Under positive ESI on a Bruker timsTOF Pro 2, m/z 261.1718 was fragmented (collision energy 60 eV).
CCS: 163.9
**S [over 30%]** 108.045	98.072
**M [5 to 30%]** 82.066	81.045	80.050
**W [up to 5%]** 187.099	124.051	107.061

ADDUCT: [M+H]+
FORMULA: C14H20N4O
SMILES: CCC(C)n1nc(NC(=O)c2cc[nH]c2C)cc1C
